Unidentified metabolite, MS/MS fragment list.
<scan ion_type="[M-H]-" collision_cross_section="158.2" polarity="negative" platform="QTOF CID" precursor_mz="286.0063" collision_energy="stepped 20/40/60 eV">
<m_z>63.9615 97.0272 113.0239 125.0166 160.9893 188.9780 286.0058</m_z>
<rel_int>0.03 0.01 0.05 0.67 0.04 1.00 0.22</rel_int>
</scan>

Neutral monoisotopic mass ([M-H]-): 286.0063 + 1.0073 = 287.0136 Da
formula_candidates=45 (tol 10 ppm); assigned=C10H10ClN3O3S; error=+1.5 ppm; rdbe=7
Going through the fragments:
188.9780 C7H6ClO2S-, loss of C3H3N3O
125.0166 C7H6Cl-, loss of C3H3N3O3S
63.9615 O2S-, loss of C10H9ClN3O
Substructure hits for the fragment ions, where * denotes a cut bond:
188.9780 *S(=O)(=O)Cc1ccc(Cl)cc1
125.0166 *Cc1ccc(Cl)cc1
This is 5-[(4-chlorophenyl)methanesulfonyl]-4-methyl-4H-1,2,4-triazol-3-ol (C10H10ClN3O3S): Cn1c(O)nnc1S(=O)(=O)Cc1ccc(Cl)cc1
